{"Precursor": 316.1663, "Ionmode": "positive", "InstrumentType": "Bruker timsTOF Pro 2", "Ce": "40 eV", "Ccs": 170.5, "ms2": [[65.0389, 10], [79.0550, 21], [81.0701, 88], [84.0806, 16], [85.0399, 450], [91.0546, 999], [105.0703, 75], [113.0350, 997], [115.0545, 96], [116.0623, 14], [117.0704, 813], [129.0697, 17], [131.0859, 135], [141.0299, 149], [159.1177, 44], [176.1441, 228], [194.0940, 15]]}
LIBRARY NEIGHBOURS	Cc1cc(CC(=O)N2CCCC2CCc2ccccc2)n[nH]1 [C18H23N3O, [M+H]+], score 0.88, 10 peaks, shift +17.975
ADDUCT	[M+H]+
NEUTRAL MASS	315.1583
FORMULA	C17H21N3O3
DIAGNOSTIC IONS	91.0546 = benzyl/tropylium
GROUPS	amide, imide, urea, benzene ring, pyrrolidine
SMILES	O=C1CNC(=O)N1CC(=O)N1CCCC1CCc1ccccc1
